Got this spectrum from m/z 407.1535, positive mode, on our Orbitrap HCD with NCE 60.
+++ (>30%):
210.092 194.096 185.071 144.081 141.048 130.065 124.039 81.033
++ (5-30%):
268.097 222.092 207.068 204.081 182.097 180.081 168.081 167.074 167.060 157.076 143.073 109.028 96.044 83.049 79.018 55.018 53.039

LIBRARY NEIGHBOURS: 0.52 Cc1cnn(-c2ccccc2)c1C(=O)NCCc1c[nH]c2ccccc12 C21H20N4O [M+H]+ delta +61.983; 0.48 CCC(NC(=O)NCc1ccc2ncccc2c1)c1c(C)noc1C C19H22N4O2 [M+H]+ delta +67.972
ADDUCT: [M+H]+
CANDIDATE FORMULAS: C22H22N4O2S (-0.3 ppm), C11H27N4O10P (-0.6 ppm), C18H25ClF2N2O4 (-2.1 ppm); 80 CHNOPSFCl formulas within 5 ppm
FORMULA: C22H22N4O2S
FRAGMENTS: 185.071 C11H9N2O+; 144.081 C10H10N+; 141.048 C6H9N2S+; 130.065 C9H8N+; 124.039 C6H6NO2+; 109.028 C6H5O2+; 83.049 C5H7O+; 81.033 C5H5O+
GROUPS: amide, thioether, benzene ring, indole, furan, pyrimidine
SMILES: Cc1cc(C)nc(SCc2ccc(C(=O)NCCc3c[nH]c4ccccc34)o2)n1
NAME: 5-{[(4,6-dimethylpyrimidin-2-yl)sulfanyl]methyl}-N-[2-(1H-indol-3-yl)ethyl]furan-2-carboxamide
